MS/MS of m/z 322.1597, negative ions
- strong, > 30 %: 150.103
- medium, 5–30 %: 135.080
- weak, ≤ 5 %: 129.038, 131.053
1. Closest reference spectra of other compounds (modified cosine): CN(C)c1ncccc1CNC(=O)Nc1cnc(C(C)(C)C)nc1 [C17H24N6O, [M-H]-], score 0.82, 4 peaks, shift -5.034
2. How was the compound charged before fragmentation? [M-H]-
3. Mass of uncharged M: 323.1667
4. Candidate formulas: C14H19F2N7 (-0.1 ppm), C16H25N3O2S (+0.7 ppm), C15H27ClFNO3 (+1.9 ppm), C15H30ClNO2S (-5.0 ppm); 27 CHNOPSFCl formulas within 10 ppm
5. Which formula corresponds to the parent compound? C16H25N3O2S
6. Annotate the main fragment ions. 150.103 C8H12N3-, 131.053 C6H11OS-
7. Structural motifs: amide; thioether; pyrazole
8. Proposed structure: Cn1nc2c(c1NC(=O)CSCC1CCCCO1)CCCC2
9. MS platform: Bruker timsTOF Pro 2
10. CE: 40 eV
11. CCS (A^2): 191.5
